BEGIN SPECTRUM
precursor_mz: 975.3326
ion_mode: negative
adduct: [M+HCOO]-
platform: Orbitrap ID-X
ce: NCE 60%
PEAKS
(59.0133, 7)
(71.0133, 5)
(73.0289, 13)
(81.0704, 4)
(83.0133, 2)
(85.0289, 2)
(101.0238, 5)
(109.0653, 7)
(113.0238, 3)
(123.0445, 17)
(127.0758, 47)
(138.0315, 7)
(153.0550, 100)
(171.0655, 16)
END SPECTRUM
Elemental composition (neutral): C42H58O23
Putative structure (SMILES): CC(=O)OCC1OC(OC(CC(=O)OCc2ccc(OC3OC(CO)C(O)C(O)C3O)cc2)(CC(C)C)C(=O)OCc2ccc(OC3OC(CO)C(O)C(O)C3O)cc2)C(O)C(O)C1O
Record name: Gymnoside III
